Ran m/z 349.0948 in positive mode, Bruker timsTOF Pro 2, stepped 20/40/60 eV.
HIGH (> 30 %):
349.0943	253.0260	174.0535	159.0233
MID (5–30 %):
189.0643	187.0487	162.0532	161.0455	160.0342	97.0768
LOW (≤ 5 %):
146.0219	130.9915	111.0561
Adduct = [M+H]+
Neutral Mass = 348.0868
Precursor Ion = C13H16F3N4O2S+
Fragments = 253.0260 C8H8F3N2O2S+; 189.0643 C8H8F3N2+; 187.0487 C8H6F3N2+; 174.0535 C8H7F3N+; 162.0532 C7H7F3N+; 146.0219 C6H3F3N+; 130.9915 C3H3N2O2S+; 97.0768 C5H9N2+
Formula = C13H15F3N4O2S
Rdbe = 7
Groups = sulfonamide, pyridine, pyrazole, trifluoromethyl
Smiles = CCn1cc(S(=O)(=O)NCCc2cc(C(F)(F)F)ccn2)cn1
